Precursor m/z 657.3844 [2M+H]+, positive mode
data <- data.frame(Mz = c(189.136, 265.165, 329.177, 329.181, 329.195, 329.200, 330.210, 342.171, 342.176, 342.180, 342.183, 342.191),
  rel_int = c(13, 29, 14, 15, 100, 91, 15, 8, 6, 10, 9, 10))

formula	C18H24N4O2
smiles	C(CC(=O)NC(CC)c1ccc2c(c1)CC(C)(C)O2)n1cncn1
instrument	Bruker timsTOF Pro 2
collision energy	20 eV
ccs	252.9
